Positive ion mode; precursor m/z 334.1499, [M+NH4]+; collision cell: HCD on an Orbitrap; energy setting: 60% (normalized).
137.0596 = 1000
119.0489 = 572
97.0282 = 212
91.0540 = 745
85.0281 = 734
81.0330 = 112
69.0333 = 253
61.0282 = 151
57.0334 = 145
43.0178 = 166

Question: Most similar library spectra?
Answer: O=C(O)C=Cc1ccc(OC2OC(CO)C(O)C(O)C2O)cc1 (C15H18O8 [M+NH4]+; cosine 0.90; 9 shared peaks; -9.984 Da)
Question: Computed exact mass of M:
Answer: 316.1158
Question: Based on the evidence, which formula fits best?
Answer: C14H20O8
Question: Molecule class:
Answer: Organic oxygen compounds > Organooxygen compounds > Carbohydrates and carbohydrate conjugates
Question: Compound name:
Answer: 2-Hydroxy-4-(2-hydroxyethyl)phenyl-beta-D-glucopyranoside
Question: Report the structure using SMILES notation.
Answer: OCCc1ccc(OC2OC(CO)C(O)C(O)C2O)c(O)c1
Question: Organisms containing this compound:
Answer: Olea europaea
